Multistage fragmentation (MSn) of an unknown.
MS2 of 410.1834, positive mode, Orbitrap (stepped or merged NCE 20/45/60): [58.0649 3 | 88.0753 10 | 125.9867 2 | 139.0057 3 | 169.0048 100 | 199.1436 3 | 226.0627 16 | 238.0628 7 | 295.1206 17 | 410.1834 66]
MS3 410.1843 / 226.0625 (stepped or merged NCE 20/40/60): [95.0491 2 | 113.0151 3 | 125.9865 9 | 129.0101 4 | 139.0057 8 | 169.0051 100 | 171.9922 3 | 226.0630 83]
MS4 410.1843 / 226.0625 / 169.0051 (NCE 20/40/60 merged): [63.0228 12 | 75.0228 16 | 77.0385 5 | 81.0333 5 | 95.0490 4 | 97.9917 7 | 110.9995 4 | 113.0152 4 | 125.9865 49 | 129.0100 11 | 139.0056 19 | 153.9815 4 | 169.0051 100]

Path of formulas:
C20H29ClN3O4+, minus C9H16N2O2 gives C11H13ClNO2+, minus C3H7N gives C8H6ClO2+
- What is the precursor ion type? [M+H]+
- Molecular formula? C20H28ClN3O4
- Compound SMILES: COCCN1CCC(N2CCCN(C(=O)c3cc(Cl)ccc3OC)CC2)C1=O
- Structure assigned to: 3-[4-(5-CHLORO-2-METHOXYBENZOYL)-1,4-DIAZEPAN-1-YL]-1-(2-METHOXYETHYL)PYRROLIDIN-2-ONE
